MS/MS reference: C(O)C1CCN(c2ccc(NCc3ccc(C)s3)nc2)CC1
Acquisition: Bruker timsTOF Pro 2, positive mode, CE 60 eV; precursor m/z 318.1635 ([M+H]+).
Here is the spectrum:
mz,intensity
77.039,20
78.047,14
107.061,14
111.027,100
120.056,14
122.072,13
161.108,14
206.129,19
